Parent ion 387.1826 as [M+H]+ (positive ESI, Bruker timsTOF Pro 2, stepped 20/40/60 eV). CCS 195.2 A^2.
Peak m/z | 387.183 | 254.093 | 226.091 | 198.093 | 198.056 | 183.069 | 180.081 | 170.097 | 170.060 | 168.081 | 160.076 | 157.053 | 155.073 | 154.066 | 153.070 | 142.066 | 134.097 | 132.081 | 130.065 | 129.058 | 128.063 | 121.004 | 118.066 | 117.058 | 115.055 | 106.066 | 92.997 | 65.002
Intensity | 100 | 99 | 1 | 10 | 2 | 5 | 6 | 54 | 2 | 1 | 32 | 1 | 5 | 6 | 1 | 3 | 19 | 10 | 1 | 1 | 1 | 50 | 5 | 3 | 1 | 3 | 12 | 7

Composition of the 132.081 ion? C9H10N+. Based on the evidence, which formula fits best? C23H22N4O2. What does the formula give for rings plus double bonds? 15. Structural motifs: amide; benzene ring; pyrazole. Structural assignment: CC1Cc2ccccc2N1C(=O)c1cc(C(=O)N2c3ccccc3CC2C)[nH]n1.
